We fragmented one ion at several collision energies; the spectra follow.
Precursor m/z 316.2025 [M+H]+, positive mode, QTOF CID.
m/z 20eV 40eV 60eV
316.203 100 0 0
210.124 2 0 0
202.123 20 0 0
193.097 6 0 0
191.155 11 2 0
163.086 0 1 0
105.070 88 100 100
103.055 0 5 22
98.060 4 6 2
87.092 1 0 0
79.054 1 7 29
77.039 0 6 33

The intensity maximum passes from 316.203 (C18H26N3O2+) at low energy to 105.070 (C8H9+) at high energy.
Q: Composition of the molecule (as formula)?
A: C18H25N3O2
Q: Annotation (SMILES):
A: Cc1cccc(CN2CCN(C(=O)C3CCCC(=O)N3)CC2)c1
